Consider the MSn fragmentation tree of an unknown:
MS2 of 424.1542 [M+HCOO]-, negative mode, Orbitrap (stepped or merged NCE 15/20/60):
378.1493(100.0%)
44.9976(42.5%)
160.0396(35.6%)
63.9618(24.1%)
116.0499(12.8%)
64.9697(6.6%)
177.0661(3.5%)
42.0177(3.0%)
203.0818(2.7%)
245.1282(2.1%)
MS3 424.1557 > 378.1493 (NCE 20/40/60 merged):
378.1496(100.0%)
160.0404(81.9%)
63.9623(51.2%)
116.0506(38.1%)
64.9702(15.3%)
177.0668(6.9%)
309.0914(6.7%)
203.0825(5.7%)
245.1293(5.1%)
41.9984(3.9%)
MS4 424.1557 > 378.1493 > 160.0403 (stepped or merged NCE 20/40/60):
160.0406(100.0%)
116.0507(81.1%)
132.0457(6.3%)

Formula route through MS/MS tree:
C19H26N3O6S- -(CH2O2)-> C18H24N3O4S- -(C9H18N2O2S)-> C9H6NO2-
- Formula: C18H25N3O4S
- Which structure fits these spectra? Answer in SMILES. O=C(NCC(=O)N1CCN(C2CCS(=O)(=O)CC2)CC1)c1ccccc1
- Known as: N-(2-(4-(1,1-dioxidotetrahydro-2H-thiopyran-4-yl)piperazin-1-yl)-2-oxoethyl)benzamide
